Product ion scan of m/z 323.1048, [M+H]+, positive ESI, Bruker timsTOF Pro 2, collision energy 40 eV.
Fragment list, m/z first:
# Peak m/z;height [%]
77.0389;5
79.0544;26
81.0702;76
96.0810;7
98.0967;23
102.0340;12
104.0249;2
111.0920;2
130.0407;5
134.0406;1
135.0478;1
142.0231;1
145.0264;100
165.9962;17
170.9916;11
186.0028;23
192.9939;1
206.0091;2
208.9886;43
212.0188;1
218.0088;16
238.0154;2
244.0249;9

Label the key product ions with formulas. 218.0088 C8H6F2NO2S+, 208.9886 C7H4F3O2S+, 186.0028 C7H5FNO2S+, 165.9962 C7H4NO2S+, 145.0264 C7H4F3+, 98.0967 C6H12N+, 81.0702 C6H9+, 79.0544 C6H7+. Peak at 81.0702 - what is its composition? C6H9+. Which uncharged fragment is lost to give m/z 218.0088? C5H12FN. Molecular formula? C13H17F3N2O2S. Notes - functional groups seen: primary amine; sulfonamide; benzene ring; trifluoromethyl. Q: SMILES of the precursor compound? NCC1CCCC1NS(=O)(=O)c1ccccc1C(F)(F)F. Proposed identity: N-[2-(aminomethyl)cyclopentyl]-2-(trifluoromethyl)benzene-1-sulfonamide.
